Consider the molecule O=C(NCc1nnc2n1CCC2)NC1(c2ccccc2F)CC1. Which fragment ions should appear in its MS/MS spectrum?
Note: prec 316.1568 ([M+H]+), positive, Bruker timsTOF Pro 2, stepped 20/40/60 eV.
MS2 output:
139.0986 100
122.0721 94
165.0778 38
110.0721 34
316.1570 27
115.0550 6
135.0613 5
82.0404 4
68.0500 3
133.0454 3
209.1089 3
109.0456 3
93.0579 3
Ion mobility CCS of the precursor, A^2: 174.0
